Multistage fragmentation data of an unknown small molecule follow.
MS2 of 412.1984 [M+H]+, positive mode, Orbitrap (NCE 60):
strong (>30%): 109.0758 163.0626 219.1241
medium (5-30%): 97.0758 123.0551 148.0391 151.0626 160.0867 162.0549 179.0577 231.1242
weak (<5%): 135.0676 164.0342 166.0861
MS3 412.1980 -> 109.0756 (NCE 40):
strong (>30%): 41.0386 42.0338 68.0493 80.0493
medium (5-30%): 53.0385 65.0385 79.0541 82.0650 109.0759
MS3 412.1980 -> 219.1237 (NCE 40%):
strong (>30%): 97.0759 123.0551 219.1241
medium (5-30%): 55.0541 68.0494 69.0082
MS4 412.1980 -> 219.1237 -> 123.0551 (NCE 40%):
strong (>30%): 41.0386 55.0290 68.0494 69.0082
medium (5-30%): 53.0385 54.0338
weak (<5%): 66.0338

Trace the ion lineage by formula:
C21H26N5O4+ -(C15H17N3O4)-> C6H9N2+
C21H26N5O4+ -(C10H11NO3)-> C11H15N4O+ -(C5H8N2)-> C6H7N2O+
formula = C21H25N5O4
smiles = COc1ccc(NC(=O)Cn2c(-n3nc(C)cc3C)nc(C)c(C)c2=O)c(OC)c1
